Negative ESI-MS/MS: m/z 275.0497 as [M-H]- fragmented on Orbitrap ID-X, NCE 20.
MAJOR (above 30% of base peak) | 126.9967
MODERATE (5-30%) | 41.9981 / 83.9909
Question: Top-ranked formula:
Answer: C13H12N2O3S
Question: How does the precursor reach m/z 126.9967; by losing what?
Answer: C9H8O2
Question: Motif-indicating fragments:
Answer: 41.9981 = cyanate
Question: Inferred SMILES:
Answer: O=C(NCC(C(=O)O)c1ccccc1)c1cscn1
